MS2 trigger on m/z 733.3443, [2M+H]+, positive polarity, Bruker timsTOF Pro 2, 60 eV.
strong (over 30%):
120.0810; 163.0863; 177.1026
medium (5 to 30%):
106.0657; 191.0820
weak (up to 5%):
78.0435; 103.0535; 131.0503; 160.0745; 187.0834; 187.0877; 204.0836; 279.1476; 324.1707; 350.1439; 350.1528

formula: C20H22N4O3
fragments: 191.0820 C10H11N2O2+, 177.1026 C10H13N2O+, 163.0863 C9H11N2O+, 120.0810 C8H10N+, 106.0657 C7H8N+
rdbe: 12
name: 2-(carbamoylamino)-N-(2-oxo-1-phenylpyrrolidin-3-yl)-3-phenylpropanamide
smiles: NC(=O)NC(Cc1ccccc1)C(=O)NC1CCN(c2ccccc2)C1=O
